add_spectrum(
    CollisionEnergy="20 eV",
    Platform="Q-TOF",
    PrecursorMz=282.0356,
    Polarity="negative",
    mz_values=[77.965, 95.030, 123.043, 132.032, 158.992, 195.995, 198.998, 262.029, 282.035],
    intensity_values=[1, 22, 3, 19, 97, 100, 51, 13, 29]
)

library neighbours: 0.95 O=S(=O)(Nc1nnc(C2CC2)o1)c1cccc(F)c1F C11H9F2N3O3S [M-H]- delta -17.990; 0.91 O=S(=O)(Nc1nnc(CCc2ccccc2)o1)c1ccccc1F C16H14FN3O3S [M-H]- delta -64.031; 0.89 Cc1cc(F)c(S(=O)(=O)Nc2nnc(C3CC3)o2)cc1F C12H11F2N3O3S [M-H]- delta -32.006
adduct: [M-H]-
neutral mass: 283.0427
formula: C11H10FN3O3S
fragments: 262.029 C11H8N3O3S-; 158.992 C6H4FO2S-; 95.030 C6H4F-
smiles: O=S(=O)(Nc1nnc(C2CC2)o1)c1ccccc1F
